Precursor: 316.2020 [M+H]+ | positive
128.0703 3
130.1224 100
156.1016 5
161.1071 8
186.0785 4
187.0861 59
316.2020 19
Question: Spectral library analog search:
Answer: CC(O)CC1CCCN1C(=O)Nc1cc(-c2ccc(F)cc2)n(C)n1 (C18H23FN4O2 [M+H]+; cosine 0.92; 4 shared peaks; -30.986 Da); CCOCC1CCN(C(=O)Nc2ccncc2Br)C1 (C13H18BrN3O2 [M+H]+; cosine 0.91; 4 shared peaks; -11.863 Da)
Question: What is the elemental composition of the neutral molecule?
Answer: C18H25N3O2
Question: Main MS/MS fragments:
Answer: 187.0861 C11H11N2O+; 161.1071 C10H13N2+; 130.1224 C7H16NO+
Question: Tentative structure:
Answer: CCn1cc(NC(=O)N2CCCCC2CCO)c2ccccc21
Question: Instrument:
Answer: Orbitrap ID-X
Question: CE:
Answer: NCE 20
